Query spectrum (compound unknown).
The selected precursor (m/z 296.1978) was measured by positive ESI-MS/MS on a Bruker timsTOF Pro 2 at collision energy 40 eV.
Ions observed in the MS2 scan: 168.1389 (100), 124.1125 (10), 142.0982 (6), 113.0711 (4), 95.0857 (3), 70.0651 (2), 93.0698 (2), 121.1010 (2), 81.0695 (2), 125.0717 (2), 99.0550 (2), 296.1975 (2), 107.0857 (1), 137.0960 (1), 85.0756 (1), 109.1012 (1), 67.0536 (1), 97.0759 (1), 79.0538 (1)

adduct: [M+H]+
formula: C15H25N3O3
name: 4-(2-{1-methyl-8-oxa-2-azaspiro[4.5]decan-2-yl}acetyl)piperazin-2-one
smiles: C12(CCOCC1)CCN(CC(=O)N1CCNC(=O)C1)C2C
